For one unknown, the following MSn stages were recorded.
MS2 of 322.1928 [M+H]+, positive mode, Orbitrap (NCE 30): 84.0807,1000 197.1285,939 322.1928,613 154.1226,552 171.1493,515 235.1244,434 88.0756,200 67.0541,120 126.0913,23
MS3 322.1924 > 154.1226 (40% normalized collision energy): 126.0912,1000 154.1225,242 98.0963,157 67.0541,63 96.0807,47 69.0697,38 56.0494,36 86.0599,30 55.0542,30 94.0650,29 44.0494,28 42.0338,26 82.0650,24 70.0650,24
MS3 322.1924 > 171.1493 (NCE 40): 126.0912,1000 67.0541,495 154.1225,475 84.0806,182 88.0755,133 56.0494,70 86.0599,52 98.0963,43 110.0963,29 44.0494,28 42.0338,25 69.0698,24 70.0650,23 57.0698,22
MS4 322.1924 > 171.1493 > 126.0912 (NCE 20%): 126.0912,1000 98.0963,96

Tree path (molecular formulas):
C17H25FN3O2+ -(C8H9FN2O)-> C9H16NO+
C17H25FN3O2+ -(C8H6FNO)-> C9H19N2O+ -(C2H7N)-> C7H12NO+
Question: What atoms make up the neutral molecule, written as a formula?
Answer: C17H24FN3O2
Question: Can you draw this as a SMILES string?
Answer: O=C(NCc1ccc(F)cc1)NCC1(N2CCOCC2)CCC1
